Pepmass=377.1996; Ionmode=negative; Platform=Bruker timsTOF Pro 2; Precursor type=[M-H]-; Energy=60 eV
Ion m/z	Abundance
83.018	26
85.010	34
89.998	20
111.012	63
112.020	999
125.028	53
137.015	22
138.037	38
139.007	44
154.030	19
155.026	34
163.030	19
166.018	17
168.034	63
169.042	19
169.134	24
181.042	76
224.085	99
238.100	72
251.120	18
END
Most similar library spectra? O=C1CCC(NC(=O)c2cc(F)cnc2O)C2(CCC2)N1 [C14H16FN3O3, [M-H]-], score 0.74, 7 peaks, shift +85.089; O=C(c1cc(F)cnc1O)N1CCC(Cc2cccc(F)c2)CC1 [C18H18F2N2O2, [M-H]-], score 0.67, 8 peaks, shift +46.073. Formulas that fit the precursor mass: C11H29ClF2N8O2 (-0.3 ppm), C19H27FN4O3 (+0.4 ppm), C20H31N2O3P (-0.9 ppm); 50 CHNOPSFCl formulas within 10 ppm. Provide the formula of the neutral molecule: C19H27FN4O3. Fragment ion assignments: 238.100 C11H13FN3O2-, 224.085 C10H11FN3O2-, 181.042 C8H6FN2O2-, 168.034 C7H5FN2O2-, 155.026 C6H4FN2O2-, 112.020 C5H3FNO-. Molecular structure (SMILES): CC1CCC(NC(=O)CN2CCN(C(=O)c3cc(F)c[nH]c3=O)CC2)CC1.
